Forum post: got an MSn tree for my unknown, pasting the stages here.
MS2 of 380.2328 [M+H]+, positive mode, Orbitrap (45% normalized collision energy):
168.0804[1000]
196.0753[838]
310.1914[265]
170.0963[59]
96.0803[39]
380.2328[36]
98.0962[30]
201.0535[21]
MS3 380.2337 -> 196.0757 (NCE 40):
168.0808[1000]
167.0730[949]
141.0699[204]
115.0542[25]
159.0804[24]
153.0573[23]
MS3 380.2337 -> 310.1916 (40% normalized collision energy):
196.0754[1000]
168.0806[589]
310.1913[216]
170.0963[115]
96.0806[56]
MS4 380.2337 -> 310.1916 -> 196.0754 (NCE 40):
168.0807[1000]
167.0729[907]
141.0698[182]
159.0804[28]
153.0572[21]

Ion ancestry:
C23H30N3O2+ -(C10H20N2O)-> C13H10NO+
C23H30N3O2+ -(C4H6O)-> C19H24N3O+ -(C6H14N2)-> C13H10NO+
Based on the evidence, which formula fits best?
C23H29N3O2
Identify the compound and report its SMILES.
CC(C)C(=O)NCC1CCCN(C(=O)c2c3c(nc4ccccc24)CCC3)C1
